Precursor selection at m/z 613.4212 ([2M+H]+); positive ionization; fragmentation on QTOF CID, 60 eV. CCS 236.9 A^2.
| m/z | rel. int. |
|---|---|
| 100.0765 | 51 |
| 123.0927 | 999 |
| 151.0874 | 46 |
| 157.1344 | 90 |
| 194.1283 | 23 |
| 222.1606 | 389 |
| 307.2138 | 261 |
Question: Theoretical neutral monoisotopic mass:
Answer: 306.2056
Question: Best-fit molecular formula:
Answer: C16H26N4O2
Question: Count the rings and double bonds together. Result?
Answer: 6
Question: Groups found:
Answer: amide, lactam, piperazine, pyrazole
Question: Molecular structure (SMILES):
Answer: CCC1C(=O)N(CC)CCN1C(=O)C(C)c1c(C)n[nH]c1C
